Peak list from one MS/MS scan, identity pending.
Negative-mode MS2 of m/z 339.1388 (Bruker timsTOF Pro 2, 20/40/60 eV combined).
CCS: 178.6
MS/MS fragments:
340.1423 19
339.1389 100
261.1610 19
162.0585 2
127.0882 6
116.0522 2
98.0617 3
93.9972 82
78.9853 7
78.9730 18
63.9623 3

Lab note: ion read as [M-H]-, so M = 339.1388 + 1.0073 = 340.1461 Da.
Taking C16H24N2O4S from the 57 candidates at 10 ppm (+1.2 ppm error, RDBE 6).
So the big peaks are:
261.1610 C15H21N2O2-, loss of CH2O2S
127.0882 C6H11N2O-, loss of C10H12O3S
98.0617 C5H8NO-, loss of C11H15NO3S
93.9972 CH4NO2S-, loss of C15H19NO2
78.9853 CH3O2S-, loss of C15H20N2O2
78.9730 HNO2S-, loss of C16H22NO2
Structural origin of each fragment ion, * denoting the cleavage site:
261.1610 *N1CCC(C(=O)NCc2ccccc2COC)CC1
127.0882 *NC(=O)C1CCN(*)CC1
93.9972 *N(*)S(C)(=O)=O
78.9853 *S(C)(=O)=O
Candidate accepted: c1(COC)ccccc1CNC(=O)C1CCN(S(C)(=O)=O)CC1, C16H24N2O4S.
Some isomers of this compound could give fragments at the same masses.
